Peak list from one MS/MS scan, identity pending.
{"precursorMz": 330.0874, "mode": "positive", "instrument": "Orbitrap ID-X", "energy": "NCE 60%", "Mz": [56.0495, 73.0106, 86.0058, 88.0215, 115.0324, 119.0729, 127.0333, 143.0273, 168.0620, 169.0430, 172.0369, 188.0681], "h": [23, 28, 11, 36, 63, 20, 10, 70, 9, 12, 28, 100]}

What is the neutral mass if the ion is [M+H]+? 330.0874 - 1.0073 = 329.0801 Da.
Elemental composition C14H14F3N3OS (-2.6 ppm, RDBE 8), picked from 37 formulas within 5 ppm.
Annotated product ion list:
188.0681 C9H9F3N+, loss of C5H6N2OS
172.0369 C8H5F3N+, loss of C6H10N2OS
169.0430 C7H9N2OS+, loss of C7H6F3N
168.0620 C9H8F2N+, loss of C5H7FN2OS
143.0273 C5H7N2OS+, loss of C9H8F3N
119.0729 C8H9N+, loss of C6H6F3N2OS
115.0324 C4H7N2S+, loss of C10H8F3NO
86.0058 C3H4NS+, loss of C11H11F3N2O
56.0495 C3H6N+, loss of C11H9F3N2OS
Possible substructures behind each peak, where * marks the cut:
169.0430 *CCN(CC*)C1=NC(=O)CS1
So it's O=C1CSC(N2CCN(c3cccc(C(F)(F)F)c3)CC2)=N1, which fits C14H14F3N3OS.
